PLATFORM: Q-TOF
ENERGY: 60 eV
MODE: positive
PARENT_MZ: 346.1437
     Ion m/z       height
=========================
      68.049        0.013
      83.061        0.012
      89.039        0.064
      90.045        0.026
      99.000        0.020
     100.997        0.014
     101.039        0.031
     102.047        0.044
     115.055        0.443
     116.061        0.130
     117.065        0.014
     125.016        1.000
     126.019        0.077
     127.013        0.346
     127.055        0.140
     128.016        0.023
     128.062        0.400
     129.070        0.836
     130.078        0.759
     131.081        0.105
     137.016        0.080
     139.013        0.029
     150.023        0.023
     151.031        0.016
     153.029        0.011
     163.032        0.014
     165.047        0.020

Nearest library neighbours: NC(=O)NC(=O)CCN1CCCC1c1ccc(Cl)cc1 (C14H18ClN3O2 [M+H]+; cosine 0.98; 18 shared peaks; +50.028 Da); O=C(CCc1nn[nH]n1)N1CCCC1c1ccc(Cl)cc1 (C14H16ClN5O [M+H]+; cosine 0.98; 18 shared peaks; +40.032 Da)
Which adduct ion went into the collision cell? [M+H]+
What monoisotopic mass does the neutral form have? 345.1356
Formula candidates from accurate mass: C9H22Cl2FN9 (+1.4 ppm), C17H20ClN5O (+2.3 ppm), C16H20N5O2P (+2.8 ppm), C9H21F2N7O3S (-8.8 ppm); 63 CHNOPSFCl formulas within 10 ppm
Elemental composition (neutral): C17H20ClN5O
Major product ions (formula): 130.078 C10H10+, 129.070 C10H9+, 128.062 C10H8+, 125.016 C7H6Cl+, 115.055 C9H7+
Diagnostic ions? 125.016 = chlorobenzyl
Inferred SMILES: NC1CN(C(=O)C2(Cc3ccccc3Cl)CC2)CC1n1ccnn1
